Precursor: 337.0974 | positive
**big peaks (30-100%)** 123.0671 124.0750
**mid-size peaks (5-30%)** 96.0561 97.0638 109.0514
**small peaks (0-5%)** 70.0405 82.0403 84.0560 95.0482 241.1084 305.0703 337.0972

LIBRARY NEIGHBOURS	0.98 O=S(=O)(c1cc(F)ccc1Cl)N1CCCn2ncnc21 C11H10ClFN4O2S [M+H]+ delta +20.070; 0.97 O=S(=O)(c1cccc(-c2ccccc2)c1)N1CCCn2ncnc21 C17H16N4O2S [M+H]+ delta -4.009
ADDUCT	[M+H]+
FORMULA	C14H16N4O4S
FRAGMENTS	123.0671 C5H7N4+, 109.0514 C4H5N4+, 96.0561 C4H6N3+, 84.0560 C3H6N3+, 82.0403 C3H4N3+
RDBE	9
SMILES	COC(=O)c1cccc(S(=O)(=O)N2CCCn3ncnc32)c1C
NAME	methyl 2-methyl-3-{4H,5H,6H,7H-[1,2,4]triazolo[1,5-a]pyrimidine-4-sulfonyl}benzoate
INSTRUMENT	Bruker timsTOF Pro 2
COLLISION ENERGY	40 eV
CCS	172.0
